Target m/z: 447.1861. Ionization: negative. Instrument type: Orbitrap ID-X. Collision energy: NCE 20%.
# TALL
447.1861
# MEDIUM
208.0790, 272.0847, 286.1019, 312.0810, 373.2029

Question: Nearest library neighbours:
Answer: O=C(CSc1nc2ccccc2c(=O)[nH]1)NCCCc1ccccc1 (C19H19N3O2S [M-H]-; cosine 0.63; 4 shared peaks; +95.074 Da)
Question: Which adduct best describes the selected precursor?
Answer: [M-H]-
Question: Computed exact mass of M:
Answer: 448.1933
Question: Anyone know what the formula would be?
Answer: C25H28N4O2S
Question: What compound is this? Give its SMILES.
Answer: c1(C)cc(C)cc(C)c1NC(=O)CSc1nc(=O)n(Cc2ccncc2)c2c1CCCC2
